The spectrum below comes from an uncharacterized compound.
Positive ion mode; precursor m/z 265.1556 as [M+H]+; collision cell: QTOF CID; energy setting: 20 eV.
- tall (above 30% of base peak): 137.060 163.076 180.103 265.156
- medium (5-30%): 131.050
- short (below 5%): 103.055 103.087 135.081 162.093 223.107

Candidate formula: C14H20N2O3
Identified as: 1-(8-methoxy-3,4-dihydro-2H-1-benzopyran-3-yl)-3-(propan-2-yl)urea
Q: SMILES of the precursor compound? COc1cccc2c1OCC(NC(=O)NC(C)C)C2
